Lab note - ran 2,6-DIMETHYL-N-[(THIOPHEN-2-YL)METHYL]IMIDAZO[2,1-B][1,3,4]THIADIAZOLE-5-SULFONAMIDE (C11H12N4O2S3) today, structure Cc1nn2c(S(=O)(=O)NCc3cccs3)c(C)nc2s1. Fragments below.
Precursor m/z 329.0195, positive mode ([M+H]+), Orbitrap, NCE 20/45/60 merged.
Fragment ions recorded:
329.019 999 C11H13N4O2S3+
97.011 960 C5H5S+
233.017 311 C6H9N4O2S2+
113.029 48 C5H7NS+
69.045 40
154.043 38 C6H8N3S+
85.010 38 C4H5S+
153.036 37
